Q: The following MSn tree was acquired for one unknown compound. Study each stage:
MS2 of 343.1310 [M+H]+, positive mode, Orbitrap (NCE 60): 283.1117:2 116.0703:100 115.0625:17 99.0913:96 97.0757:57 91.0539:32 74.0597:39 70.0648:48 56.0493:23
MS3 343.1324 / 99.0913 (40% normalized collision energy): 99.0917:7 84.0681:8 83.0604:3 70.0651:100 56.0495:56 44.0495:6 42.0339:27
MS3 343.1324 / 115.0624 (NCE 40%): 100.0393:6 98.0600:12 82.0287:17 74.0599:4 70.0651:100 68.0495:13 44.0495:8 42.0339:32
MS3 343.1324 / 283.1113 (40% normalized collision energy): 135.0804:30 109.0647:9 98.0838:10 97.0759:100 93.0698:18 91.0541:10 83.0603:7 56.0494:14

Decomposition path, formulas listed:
C15H23N2O5S+, minus C10H12O5S gives C5H11N2+
C15H23N2O5S+, minus C10H14NO3S gives C5H9NO2+
C15H23N2O5S+, minus C2H4O2 gives C13H19N2O3S+
- Give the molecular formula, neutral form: C15H22N2O5S
- Tentative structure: COc1ccc(C)cc1S(=O)(=O)N1CCN(CCC(=O)O)CC1
